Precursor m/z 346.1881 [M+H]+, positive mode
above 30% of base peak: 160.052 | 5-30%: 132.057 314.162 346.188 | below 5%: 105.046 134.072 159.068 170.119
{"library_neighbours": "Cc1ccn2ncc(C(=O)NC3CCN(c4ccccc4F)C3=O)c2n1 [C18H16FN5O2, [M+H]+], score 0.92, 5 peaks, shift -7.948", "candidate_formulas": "C14H24FN5O4 (-1.2 ppm), C17H23N5O3 (+2.1 ppm), C11H25F2N5O5 (-4.5 ppm); 37 CHNOPSFCl formulas within 10 ppm", "formula": "C17H23N5O3", "fragments": "314.162 C16H20N5O2+; 160.052 C8H6N3O+; 132.057 C7H6N3+", "neutral_losses": "CH4O (methanol) to 314.162", "smiles": "COC(=O)N1CCC(C(C)NC(=O)c2cnn3ccc(C)nc23)CC1", "instrument": "Bruker timsTOF Pro 2", "collision_energy": "20/40/60 eV combined", "ccs": "179.4"}
